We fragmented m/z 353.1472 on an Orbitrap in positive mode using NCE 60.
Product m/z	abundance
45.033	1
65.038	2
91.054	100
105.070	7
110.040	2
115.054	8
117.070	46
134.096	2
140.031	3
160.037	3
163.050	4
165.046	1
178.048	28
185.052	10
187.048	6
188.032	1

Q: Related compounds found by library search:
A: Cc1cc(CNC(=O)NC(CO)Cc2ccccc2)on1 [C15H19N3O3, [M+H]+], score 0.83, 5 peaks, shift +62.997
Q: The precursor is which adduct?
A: [M+H]+
Q: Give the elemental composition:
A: C18H19F3N2O2
Q: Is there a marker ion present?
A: 91.054 = benzyl/tropylium
Q: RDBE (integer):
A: 9
Q: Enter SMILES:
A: COCC(Cc1ccccc1)NC(=O)Cc1cccc(C(F)(F)F)n1
